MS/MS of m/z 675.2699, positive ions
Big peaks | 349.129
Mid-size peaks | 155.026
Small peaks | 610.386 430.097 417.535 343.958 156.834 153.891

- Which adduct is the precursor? [2M+Na]+
- Formula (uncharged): C16H23ClN2O3
- Identify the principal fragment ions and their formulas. 155.026 C8H8ClO+
- Propose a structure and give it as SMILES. c1(OC)ccc(CN2CCCC2(COC)C(=O)NC)cc1Cl
- MS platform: Bruker timsTOF Pro 2
- Which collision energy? 60 eV
- Collision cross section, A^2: 252.2
